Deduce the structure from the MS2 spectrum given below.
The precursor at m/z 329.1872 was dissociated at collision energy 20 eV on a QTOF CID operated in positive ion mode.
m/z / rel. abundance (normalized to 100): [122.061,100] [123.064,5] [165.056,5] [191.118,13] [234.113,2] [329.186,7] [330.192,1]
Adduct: [M+H]+
Fragments: 191.118 C11H15N2O+; 122.061 C7H8NO+
Formula: C19H24N2O3
Smiles: COc1ccc(C2CCCN2C(=O)c2ccc(C)n2C)cc1OC
Name: 2-[2-(3,4-dimethoxyphenyl)pyrrolidine-1-carbonyl]-1,5-dimethyl-1H-pyrrole
